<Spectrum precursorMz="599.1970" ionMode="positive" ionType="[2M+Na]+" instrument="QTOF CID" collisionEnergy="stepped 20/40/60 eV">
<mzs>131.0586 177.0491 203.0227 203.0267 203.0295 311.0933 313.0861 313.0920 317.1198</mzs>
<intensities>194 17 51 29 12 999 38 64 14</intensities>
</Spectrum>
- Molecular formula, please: C14H16N4OS
- Calculated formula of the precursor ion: C28H32N8NaO2S2+
- Annotate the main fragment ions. 311.0933 C14H16N4NaOS+, 131.0586 C6H8N2Na+
- Can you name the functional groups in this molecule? urea, thioether, pyridine
- Annotation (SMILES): CCSc1ccc(NC(=O)NCc2ccccn2)cn1
